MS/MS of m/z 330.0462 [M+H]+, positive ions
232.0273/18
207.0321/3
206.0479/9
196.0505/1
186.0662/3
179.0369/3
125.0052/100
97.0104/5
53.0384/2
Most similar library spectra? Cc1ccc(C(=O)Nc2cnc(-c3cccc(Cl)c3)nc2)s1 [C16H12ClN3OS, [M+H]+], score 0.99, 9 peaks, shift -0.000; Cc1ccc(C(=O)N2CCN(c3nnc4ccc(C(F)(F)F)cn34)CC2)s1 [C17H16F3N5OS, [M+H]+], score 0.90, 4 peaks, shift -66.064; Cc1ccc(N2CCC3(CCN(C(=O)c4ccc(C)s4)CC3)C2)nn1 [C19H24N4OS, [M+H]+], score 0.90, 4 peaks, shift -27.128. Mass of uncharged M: 329.0390. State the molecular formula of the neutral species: C16H12ClN3OS. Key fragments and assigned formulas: 232.0273 C11H7ClN3O+; 206.0479 C10H9ClN3+; 125.0052 C6H5OS+. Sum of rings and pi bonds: 12. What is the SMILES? Cc1ccsc1C(=O)Nc1cnc(-c2ccc(Cl)cc2)nc1. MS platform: Orbitrap ID-X. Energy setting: NCE 60%.
